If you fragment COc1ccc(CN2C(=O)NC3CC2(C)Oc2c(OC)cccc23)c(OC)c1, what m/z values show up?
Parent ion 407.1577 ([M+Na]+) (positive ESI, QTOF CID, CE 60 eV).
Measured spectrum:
70.0653 (4), 77.0392 (4), 78.0460 (6), 91.0516 (4), 91.0547 (9), 121.0651 (100), 122.0750 (3), 132.0449 (2), 151.0758 (69)
Ion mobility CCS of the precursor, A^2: 195.1
